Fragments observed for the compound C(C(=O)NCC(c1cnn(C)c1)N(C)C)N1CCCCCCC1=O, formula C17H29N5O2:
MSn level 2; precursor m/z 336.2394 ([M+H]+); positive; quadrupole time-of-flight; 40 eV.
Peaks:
112.113 28 C7H14N+
140.108 100 C8H14NO+
168.102 23 C9H14NO2+
